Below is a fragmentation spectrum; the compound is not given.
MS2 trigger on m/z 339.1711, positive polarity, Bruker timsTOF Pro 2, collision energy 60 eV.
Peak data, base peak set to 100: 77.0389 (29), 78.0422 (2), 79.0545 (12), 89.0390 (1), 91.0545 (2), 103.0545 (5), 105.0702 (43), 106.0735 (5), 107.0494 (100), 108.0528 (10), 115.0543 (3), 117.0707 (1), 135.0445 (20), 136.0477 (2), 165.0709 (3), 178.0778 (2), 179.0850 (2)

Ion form [M+H]+; neutral M computed as 339.1711 - 1.0073 = 338.1638.
Mass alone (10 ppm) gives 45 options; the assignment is C20H22N2O3, error +2.3 ppm, RDBE 11.
Interpreting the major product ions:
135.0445 C8H7O2+, loss of C12H16N2O
107.0494 C7H7O+, loss of C13H16N2O2
105.0702 C8H9+, loss of C12H14N2O3
79.0545 C6H7+, loss of C14H16N2O3
77.0389 C6H5+, loss of C14H18N2O3; phenyl
Cleavage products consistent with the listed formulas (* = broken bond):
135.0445 *Cc1ccc(C(=O)O)cc1
107.0494 *C(=O)c1ccc(*)cc1
105.0702 *Cc1ccc(C)cc1
The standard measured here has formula C20H22N2O3 and structure Cc1ccc(CN2CCC(NCc3ccc(C(=O)O)cc3)C2=O)cc1.
